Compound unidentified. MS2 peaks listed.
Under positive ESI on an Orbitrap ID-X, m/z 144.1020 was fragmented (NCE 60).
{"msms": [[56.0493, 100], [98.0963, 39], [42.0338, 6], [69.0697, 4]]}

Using [M+H]+, the arithmetic 144.1020 - 1.0073 gives 143.0947 Da for M.
Just C7H13NO2 matches inside 5 ppm; mass error +0.7 ppm, RDBE 2.
Fragment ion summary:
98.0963 C6H12N+, loss of formic acid (or H2O + CO) (CH2O2)
69.0697 C5H9+, loss of glycine (C2H5NO2)
56.0493 C3H6N+, loss of C4H8O2
42.0338 C2H4N+, loss of C5H10O2
Substructure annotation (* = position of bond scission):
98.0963 *C1CC(C)CCN1
69.0697 *CCC(C)C*
ID: CC1CCNC(C(=O)O)C1  FORMULA: C7H13NO2
